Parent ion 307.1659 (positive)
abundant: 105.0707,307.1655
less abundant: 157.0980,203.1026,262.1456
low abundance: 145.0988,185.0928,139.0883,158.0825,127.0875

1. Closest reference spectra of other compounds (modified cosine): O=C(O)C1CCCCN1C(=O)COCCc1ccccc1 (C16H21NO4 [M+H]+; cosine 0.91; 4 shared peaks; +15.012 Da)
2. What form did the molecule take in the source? [M+H]+
3. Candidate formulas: C16H22N2O4 (+2.2 ppm), C17H18N6 (-2.2 ppm), C14H24F2N2OS (+2.9 ppm), C14H27FN2S2 (-4.4 ppm); 24 CHNOPSFCl formulas within 10 ppm
4. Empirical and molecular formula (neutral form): C16H22N2O4
5. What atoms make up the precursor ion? C16H23N2O4+
6. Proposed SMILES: NC(=O)C1(O)CCCN(C(=O)COCCc2ccccc2)C1
7. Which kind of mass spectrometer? Bruker timsTOF Pro 2
8. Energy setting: 20 eV
9. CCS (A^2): 168.3
